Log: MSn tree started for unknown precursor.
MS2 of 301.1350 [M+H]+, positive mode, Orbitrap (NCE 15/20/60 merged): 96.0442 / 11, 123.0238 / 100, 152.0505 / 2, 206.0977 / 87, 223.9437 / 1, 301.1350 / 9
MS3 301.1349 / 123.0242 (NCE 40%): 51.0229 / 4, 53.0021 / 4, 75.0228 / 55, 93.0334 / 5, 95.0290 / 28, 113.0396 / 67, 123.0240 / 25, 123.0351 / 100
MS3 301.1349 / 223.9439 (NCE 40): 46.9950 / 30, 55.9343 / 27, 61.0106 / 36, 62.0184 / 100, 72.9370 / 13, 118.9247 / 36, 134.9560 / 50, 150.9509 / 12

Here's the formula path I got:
C17H18FN2O2+, minus C10H14N2O gives C7H4FO+
Formula	C17H17FN2O2
Smiles	O=C(c1ccccc1F)N1CCC(Oc2ccccn2)CC1
